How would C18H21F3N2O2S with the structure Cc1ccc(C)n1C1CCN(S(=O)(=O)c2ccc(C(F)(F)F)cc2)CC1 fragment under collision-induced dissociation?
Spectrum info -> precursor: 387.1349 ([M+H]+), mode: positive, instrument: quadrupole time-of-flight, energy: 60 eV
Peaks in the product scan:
strong (>30%): 145.026 [C7H4F3+]
medium (5-30%): 96.081 [C6H10N+] 173.033
weak (<5%): 80.050 [C5H6N+] 81.057 [C5H7N+] 82.065 [C5H8N+] 122.095 [C8H12N+] 208.988 [C7H4F3O2S+]
